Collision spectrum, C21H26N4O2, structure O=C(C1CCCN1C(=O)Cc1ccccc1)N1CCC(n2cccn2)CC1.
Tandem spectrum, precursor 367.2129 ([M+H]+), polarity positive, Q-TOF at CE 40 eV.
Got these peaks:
s (over 30%) at m/z 70.0663 [C4H8N+], 188.1081 [C12H14NO+], 91.0550 [C7H7+].
m (5 to 30%) at m/z 216.1028 [C13H14NO2+], 152.1187 [C8H14N3+].
w (up to 5%) at m/z 84.0814 [C5H10N+], 249.1714 [C13H21N4O+].
